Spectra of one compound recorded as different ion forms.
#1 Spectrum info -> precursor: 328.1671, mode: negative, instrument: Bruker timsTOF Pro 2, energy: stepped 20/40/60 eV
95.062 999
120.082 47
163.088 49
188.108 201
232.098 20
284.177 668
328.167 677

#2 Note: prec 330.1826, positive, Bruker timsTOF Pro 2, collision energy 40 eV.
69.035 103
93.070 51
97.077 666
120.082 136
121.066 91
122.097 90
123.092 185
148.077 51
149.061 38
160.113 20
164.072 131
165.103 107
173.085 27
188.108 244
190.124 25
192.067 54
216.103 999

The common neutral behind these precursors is 329.1744 from 328.1671 as [M-H]-, 329.1753 from 330.1826 as [M+H]+.
Suggest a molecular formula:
C18H23N3O3
Identify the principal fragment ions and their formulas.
from the [M-H]- precursor, 284.177 C17H22N3O-; 188.108 C12H14NO-; 163.088 C9H11N2O-; 120.082 C8H10N-; 95.062 C5H7N2-
What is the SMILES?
Cc1cc(C)n(C(C)CC(=O)Nc2cc(C(=O)O)c(C)cc2C)n1
